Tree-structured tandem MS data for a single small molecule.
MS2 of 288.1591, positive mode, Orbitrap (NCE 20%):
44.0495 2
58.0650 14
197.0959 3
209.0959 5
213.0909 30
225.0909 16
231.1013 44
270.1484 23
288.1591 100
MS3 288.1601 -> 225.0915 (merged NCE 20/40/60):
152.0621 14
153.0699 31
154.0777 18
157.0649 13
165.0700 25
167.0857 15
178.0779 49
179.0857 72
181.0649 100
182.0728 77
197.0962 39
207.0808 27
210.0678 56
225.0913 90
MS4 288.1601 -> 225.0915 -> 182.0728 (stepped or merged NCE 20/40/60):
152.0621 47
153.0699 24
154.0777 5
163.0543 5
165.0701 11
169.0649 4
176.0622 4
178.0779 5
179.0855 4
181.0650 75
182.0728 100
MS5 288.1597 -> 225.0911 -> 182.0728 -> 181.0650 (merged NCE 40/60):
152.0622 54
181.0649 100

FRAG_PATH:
C17H22NO3+ -(C2H9NO)-> C15H13O2+ -(C2H3O)-> C13H10O+ -(H)-> C13H9O+
1. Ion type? [M+H]+
2. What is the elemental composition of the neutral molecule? C17H21NO3
3. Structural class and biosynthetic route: Alkaloids / Tyrosine alkaloids
4. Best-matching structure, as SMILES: COc1ccc2c3c1OC1CC(O)C=CC31CCN(C)C2
5. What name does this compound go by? galanthamine
